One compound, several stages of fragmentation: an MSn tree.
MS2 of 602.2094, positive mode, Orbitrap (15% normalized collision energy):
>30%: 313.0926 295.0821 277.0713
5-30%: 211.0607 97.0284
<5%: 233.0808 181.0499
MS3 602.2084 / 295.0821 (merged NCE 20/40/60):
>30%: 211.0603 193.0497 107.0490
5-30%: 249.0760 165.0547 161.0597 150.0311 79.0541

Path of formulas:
C26H36NO15+, minus C12H21NO8 gives C14H15O7+
Question: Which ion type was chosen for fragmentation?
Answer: [M+NH4]+
Question: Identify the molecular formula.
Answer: C26H32O15
Question: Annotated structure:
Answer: COc1cc(C(=O)OCC2(O)COC(OC3C(Oc4ccc(O)cc4)OC(CO)C(O)C3O)C2O)cc(OC)c1O
Question: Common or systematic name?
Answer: Seguinoside F
